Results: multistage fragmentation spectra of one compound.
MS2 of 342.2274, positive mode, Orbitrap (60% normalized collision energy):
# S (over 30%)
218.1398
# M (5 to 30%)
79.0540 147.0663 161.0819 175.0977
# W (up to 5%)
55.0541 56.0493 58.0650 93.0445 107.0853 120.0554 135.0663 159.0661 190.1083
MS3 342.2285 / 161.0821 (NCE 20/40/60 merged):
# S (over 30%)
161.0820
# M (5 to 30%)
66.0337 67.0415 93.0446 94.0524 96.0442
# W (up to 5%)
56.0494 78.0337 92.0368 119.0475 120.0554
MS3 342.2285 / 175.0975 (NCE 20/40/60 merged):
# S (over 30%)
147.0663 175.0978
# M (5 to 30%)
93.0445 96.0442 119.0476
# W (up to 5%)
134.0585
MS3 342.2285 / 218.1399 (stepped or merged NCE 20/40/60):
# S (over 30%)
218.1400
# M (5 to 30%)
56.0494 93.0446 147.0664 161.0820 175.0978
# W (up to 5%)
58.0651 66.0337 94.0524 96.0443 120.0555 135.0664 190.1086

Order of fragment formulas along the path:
C19H28N5O+, minus C11H19NO gives C8H9N4+
C19H28N5O+, minus C10H17NO gives C9H11N4+
C19H28N5O+, minus C8H12O gives C11H16N5+
Q: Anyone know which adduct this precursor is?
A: [M+H]+
Q: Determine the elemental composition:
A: C19H27N5O
Q: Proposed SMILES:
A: O=C(CCC1CCCC1)N1CCCN(c2nnc3ccccn23)CC1
Q: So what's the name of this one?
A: 3-CYCLOPENTYL-1-(4-{[1,2,4]TRIAZOLO[4,3-A]PYRIDIN-3-YL}-1,4-DIAZEPAN-1-YL)PROPAN-1-ONE
